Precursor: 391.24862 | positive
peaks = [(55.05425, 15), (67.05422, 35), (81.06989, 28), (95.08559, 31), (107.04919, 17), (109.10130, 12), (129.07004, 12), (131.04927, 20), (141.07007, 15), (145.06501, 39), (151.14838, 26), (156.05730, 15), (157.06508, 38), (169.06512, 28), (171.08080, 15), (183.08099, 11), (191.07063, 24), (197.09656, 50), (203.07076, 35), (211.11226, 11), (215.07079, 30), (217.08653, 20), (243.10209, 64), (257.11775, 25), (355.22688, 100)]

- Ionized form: [M+H]+
- Neutral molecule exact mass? 390.2406
- Which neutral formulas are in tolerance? C24H38S2 (-0.4 ppm), C24H30N4O (-1.6 ppm), C23H34O5 (+1.8 ppm); 19 CHNOPSFCl formulas within 5 ppm
- Best-fit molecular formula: C23H34O5
- Identify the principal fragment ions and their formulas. 355.22688 C23H31O3+; 243.10209 C15H15O3+; 197.09656 C14H13O+
- Which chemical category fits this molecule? Benzene and substituted derivatives / Phenoxyacetic acid derivatives
- Give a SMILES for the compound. CCCCCC(O)CCC1C(O)CC2Cc3c(cccc3OCC(=O)O)CC21
- Record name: Treprostinil
- MS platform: Orbitrap ID-X
- Which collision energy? merged NCE 15/20/60
